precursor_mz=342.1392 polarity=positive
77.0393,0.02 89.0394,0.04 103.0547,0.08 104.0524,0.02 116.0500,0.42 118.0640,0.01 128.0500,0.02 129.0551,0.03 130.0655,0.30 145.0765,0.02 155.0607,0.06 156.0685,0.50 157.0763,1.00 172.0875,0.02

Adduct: [M+H]+
Formula: C17H19N5OS
Fragments: 157.0763 C10H9N2+, 156.0685 C10H8N2+, 155.0607 C10H7N2+
Smiles: s1nc(C2CCOCC2)nc1NCc1ccccc1-c1ncc[nH]1
Name: N-{[2-(1H-imidazol-2-yl)phenyl]methyl}-3-(oxan-4-yl)-1,2,4-thiadiazol-5-amine
Instrument: Bruker timsTOF Pro 2
Collision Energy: 60 eV
Ccs: 179.1
